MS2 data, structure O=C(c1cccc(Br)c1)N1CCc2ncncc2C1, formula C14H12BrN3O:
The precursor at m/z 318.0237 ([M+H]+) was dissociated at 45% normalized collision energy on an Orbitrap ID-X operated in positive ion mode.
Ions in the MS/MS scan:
92.0491/3|107.0599/36|109.0756/4|119.0600/12|137.0706/9|172.9595/3|182.9438/100|318.0243/5
